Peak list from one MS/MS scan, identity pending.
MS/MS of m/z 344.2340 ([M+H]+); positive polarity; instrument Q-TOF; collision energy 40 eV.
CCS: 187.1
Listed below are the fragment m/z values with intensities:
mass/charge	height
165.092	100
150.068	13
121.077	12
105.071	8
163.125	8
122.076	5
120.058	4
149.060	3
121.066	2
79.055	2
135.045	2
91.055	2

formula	C20H29N3O2
smiles	COc1ccc(CNC2CCCc3cnn(C(C)C)c32)c(C)c1OC
